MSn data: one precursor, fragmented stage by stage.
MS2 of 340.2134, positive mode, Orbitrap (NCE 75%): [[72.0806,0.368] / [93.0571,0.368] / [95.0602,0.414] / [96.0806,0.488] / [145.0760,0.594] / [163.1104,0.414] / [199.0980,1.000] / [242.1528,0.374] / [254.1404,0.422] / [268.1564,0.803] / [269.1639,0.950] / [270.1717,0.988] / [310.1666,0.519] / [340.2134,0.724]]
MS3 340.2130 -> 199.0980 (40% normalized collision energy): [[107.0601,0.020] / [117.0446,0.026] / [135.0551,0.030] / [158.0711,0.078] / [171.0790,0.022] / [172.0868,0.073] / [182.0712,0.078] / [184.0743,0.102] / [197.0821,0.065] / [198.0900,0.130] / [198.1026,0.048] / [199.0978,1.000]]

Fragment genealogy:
C19H26N5O+ -(C8H15NO)-> C11H11N4+
ADDUCT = [M+H]+
FORMULA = C19H25N5O
SMILES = CCCC(=O)Nc1ccc(Nc2nc(C)cc(N3CCCC3)n2)cc1
